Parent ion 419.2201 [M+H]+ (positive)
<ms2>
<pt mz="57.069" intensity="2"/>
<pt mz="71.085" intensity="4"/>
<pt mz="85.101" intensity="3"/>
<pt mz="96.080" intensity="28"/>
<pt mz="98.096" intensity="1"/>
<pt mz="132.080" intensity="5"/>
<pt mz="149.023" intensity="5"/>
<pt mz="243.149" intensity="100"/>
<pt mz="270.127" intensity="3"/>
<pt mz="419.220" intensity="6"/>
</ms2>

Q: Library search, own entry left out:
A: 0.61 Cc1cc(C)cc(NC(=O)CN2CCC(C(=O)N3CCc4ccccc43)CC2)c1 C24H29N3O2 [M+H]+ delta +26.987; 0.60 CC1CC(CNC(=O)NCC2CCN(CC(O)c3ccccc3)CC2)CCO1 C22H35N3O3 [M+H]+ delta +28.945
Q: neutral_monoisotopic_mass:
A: 418.2117
Q: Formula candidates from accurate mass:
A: C14H35ClN6O4S (-0.2 ppm), C21H39O2PS2 (-0.2 ppm), C15H30F4N6OS (-2.3 ppm), C14H28FN10O2P (+2.4 ppm), C23H26N6O2 (+2.6 ppm); 58 CHNOPSFCl formulas within 5 ppm
Q: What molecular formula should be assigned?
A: C23H26N6O2
Q: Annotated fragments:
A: 243.149 C15H19N2O+, 132.080 C9H10N+, 71.085 C5H11+
Q: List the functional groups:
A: amide; tertiary amine; benzene ring; piperidine; pyrazole; pyrimidine
Q: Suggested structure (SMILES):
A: Cn1cc(-c2cnc(OC3CCN(CC(=O)N4CCc5ccccc54)CC3)nc2)cn1
Q: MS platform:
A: Orbitrap ID-X
Q: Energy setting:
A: NCE 20%
